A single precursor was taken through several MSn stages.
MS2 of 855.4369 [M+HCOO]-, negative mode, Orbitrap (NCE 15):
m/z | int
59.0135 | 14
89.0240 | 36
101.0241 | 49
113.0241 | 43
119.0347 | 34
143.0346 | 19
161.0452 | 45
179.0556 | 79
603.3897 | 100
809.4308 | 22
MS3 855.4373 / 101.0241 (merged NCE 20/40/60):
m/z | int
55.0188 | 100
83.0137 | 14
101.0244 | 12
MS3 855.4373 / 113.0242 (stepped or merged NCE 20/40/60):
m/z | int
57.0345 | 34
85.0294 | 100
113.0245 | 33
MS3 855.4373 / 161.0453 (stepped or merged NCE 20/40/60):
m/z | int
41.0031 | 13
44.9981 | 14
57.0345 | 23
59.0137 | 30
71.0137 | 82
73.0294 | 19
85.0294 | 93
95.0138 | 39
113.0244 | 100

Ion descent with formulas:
C43H67O17-, minus C39H62O14 gives C4H5O3-
C43H67O17-, minus C38H62O14 gives C5H5O3-
C43H67O17-, minus C37H58O12 gives C6H9O5-
Q: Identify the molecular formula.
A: C42H66O15
Q: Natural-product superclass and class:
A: Terpenoids / Triterpenoids / Ursane and Taraxastane triterpenoids
Q: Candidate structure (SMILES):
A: CC1CCC2(C(=O)OC3OC(CO)C(O)C(O)C3O)CCC3(C(=O)O)C(=CCC4C5(C)CCC(OC6OC(CO)C(O)C(O)C6O)C(C)(C)C5CCC43C)C2C1C
Q: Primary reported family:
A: Rubiaceae
